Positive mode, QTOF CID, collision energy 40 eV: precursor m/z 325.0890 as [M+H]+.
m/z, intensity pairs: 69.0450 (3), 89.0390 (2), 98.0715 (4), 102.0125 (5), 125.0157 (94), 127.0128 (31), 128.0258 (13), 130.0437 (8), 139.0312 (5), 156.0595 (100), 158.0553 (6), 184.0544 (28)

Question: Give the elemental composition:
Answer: C14H17ClN4OS
Question: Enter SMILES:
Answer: CCn1cnnc1SC(C)C(=O)NCc1ccc(Cl)cc1
